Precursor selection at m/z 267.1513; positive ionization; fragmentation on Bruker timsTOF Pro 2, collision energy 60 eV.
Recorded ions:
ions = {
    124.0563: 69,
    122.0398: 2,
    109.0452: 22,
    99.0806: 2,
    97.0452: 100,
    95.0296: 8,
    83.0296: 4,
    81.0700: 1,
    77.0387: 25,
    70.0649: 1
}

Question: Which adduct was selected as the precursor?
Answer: [M+H]+
Question: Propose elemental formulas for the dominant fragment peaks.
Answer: 124.0563 C7H7FN+, 109.0452 C7H6F+, 97.0452 C6H6F+, 95.0296 C6H4F+, 77.0387 C6H5+
Question: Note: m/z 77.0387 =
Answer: C6H5+
Question: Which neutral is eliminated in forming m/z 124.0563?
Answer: C7H13NO2
Question: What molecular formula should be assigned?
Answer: C14H19FN2O2
Question: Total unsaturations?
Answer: 6
Question: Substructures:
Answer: amide; secondary amine; benzene ring; aryl fluoride
Question: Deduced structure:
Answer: CC(NC(C(N)=O)c1ccc(F)cc1)C1CCCO1
